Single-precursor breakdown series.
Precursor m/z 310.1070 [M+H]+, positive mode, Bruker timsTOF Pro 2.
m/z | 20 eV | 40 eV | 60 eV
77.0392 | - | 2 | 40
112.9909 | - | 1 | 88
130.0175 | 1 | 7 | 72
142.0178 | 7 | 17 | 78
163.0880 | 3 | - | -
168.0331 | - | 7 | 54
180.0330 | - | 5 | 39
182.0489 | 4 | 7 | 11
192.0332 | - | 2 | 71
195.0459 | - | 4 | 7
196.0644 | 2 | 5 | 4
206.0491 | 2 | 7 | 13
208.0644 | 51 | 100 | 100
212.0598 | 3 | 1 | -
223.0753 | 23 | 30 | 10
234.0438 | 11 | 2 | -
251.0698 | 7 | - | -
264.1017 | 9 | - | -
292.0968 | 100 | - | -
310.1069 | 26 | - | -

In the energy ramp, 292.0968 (C13H15ClN5O+) starts as the base peak and 208.0644 (C10H11ClN3+) ends as it.
1. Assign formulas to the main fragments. 292.0968 C13H15ClN5O+, 208.0644 C10H11ClN3+, 206.0491 C10H9ClN3+, 192.0332 C9H7ClN3+, 182.0489 C8H9ClN3+, 180.0330 C8H7ClN3+, 168.0331 C7H7ClN3+, 142.0178 C5H5ClN3+
2. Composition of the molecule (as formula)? C13H16ClN5O2
3. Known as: 1-(5-chloropyrimidin-2-yl)-3-[(3-methyl-1,2,4-oxadiazol-5-yl)methyl]piperidin-3-ol
4. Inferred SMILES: Cc1noc(CC2(O)CCCN(c3ncc(Cl)cn3)C2)n1
